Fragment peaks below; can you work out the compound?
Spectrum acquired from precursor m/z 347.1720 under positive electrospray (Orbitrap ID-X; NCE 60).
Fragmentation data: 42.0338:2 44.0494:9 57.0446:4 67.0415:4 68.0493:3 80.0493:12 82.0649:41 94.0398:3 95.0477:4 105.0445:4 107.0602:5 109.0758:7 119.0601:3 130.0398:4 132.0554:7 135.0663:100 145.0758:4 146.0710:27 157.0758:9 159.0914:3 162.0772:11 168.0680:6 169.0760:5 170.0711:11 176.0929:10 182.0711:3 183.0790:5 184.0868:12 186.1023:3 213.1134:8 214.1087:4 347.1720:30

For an [M+H]+ ion, the uncharged species has mass 347.1720 - 1.0073 = 346.1647 Da.
The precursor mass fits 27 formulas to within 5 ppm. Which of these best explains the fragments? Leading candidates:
C10H22N10O2S -0.2 ppm, 79%
C17H22N4O4 +1.8 ppm, 92%
C18H18N8 -2.1 ppm, 100%
C11H23N8O3P +4.8 ppm, 85%
Annotation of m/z 162.0772 as C7H8N5+ requires C18H18N8; C17H22N4O4 cannot supply it.
Going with C18H18N8 here - most fragments fit it, -2.1 ppm off, RDBE 14.
The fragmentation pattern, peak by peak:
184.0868 C11H10N3+, loss of C7H9N5
176.0929 C8H10N5+, loss of C10H9N3
170.0711 C10H8N3+, loss of C8H11N5
162.0772 C7H8N5+, loss of C11H11N3
146.0710 C8H8N3+, loss of C10H11N5
135.0663 C6H7N4+, loss of C12H12N4
82.0649 C5H8N+, loss of C13H11N7
80.0493 C5H6N+, loss of C13H13N7
44.0494 C2H6N+, loss of C16H13N7
Substructure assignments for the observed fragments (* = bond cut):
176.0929 *CN(C*)c1ccc2nnc(C)n2n1
170.0711 *C1CN(c2cccnc2C#N)CC1*
146.0710 *CN(C*)c1cccnc1C#N
135.0663 *c1ccc2nnc(C)n2n1
Correct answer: Cc1nnc2ccc(N3CC4CN(c5cccnc5C#N)CC4C3)nn12 with formula C18H18N8
